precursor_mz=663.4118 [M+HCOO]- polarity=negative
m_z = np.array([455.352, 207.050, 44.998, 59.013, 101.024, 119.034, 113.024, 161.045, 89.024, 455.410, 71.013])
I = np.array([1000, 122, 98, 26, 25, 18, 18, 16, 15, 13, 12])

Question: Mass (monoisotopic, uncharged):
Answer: 618.4132
Question: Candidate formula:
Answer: C36H58O8
Question: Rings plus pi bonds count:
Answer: 8
Question: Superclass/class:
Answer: Prenol lipids
Question: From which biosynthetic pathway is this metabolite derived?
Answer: Terpenoids > Triterpenoids
Question: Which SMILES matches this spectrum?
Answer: CC1(C)CCC2(C(=O)OC3OC(CO)C(O)C(O)C3O)CCC3(C)C(=CCC4C5(C)CCC(O)C(C)(C)C5CCC43C)C2C1
Question: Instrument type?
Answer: Orbitrap ID-X
Question: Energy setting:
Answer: NCE 30%
